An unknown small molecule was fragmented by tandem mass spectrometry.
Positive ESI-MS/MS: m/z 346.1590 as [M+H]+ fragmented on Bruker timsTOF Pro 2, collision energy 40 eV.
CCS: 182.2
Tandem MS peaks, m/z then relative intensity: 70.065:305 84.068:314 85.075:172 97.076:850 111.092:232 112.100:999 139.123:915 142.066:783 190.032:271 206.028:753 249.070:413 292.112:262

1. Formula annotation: C18H23N3O2S
2. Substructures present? tertiary amine, sulfonamide, benzene ring, pyridine, piperazine
3. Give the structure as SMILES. Cc1ccnc2c(S(=O)(=O)N3CCN(C4CCC4)CC3)cccc12
